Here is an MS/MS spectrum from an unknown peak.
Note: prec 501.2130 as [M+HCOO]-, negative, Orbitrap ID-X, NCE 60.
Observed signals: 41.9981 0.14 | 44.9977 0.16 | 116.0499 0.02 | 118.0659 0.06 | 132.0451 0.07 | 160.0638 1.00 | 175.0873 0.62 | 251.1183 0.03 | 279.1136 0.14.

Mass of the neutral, [M+HCOO]- basis: 501.2130 - 44.9982 = 456.2148 Da
5 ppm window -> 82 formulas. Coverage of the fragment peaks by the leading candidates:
C20H25FN10O2 +0.4 ppm, 100%
C21H29N8O2P -0.7 ppm, 100%
C27H31ClF2N2 +0.9 ppm, 100%
C22H29ClN8O -1.1 ppm, 100%
C27H28N4O3 -2.9 ppm, 100%
Result: C27H28N4O3 (-2.9 ppm, RDBE 16). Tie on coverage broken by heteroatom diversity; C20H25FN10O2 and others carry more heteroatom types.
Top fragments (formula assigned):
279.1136 C17H15N2O2-, loss of C11H14N2O3
251.1183 C16H15N2O-, loss of C12H14N2O4
175.0873 C10H11N2O-, loss of C18H18N2O4
160.0638 C9H8N2O-, loss of C19H21N2O4
132.0451 C8H6NO-, loss of C20H23N3O4
118.0659 C8H8N-, loss of C20H21N3O5
41.9981 CNO-, loss of C27H29N3O4; cyanate
Everything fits Cc1ccc(CNC(=O)c2cccc(CNC(=O)Nc3ccc4c(c3)CCC(=O)N4C)c2)cc1, a C27H28N4O3 molecule.
